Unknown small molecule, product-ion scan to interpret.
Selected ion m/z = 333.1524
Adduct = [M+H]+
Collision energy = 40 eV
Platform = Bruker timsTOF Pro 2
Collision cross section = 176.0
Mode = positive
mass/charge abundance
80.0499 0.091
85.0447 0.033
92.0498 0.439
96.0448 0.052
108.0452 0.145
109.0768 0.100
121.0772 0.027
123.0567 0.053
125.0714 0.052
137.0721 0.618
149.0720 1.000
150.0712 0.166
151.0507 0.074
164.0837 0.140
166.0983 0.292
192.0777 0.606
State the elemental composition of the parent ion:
C14H20F3N4O2+
Top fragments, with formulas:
192.0777 C9H10N3O2+, 125.0714 C6H9N2O+, 96.0448 C5H6NO+, 85.0447 C5H6F+, 80.0499 C5H6N+
How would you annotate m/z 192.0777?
C9H10N3O2+
Molecular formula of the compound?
C14H19F3N4O2
In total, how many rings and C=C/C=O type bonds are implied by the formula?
6
Does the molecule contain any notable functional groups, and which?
urea, pyrimidine, trifluoromethyl
Molecular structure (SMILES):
CC(C)C(NC(=O)N1CCc2c(ncn(C)c2=O)C1)C(F)(F)F
